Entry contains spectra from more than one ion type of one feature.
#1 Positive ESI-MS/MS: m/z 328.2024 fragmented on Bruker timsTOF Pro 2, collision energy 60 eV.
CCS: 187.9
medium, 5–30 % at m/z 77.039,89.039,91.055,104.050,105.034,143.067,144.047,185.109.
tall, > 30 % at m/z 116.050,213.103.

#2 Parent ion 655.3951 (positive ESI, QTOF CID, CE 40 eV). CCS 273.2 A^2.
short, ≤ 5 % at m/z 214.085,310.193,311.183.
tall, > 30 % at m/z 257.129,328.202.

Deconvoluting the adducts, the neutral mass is 327.1951 from 328.2024 as [M+H]+; 327.1939 from 655.3951 as [2M+H]+.
{"formula": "C19H25N3O2", "fragments": "from the [M+H]+ precursor, 213.103 C13H13N2O+, 185.109 C12H13N2+, 144.047 C9H6NO+, 116.050 C8H6N+, 104.050 C7H6N+", "smiles": "CC(C)c1oc(-c2ccccc2)nc1C(=O)N1CCNC(C)(C)C1"}
